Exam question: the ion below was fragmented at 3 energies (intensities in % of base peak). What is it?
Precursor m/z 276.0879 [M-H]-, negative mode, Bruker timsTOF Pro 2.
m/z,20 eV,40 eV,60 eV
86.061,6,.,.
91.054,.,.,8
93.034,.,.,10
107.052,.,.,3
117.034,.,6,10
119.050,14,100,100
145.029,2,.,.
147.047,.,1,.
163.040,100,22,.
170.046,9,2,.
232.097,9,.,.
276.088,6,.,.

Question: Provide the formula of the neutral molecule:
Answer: C14H15NO5
Question: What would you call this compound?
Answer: 4-(2,3-dihydro-1-benzofuran-2-carbonyl)morpholine-3-carboxylic acid
Question: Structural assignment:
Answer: O=C(O)C1COCCN1C(=O)C1Cc2ccccc2O1
